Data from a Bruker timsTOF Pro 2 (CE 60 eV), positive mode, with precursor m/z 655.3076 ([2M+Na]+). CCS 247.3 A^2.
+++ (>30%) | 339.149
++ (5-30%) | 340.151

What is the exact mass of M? 316.1587
Give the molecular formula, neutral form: C18H21FN2O2
Formula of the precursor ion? C36H42F2N4NaO4+
Deduced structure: CN(C(=O)C1C2CCCC21)C1CCN(c2ccccc2F)C1=O
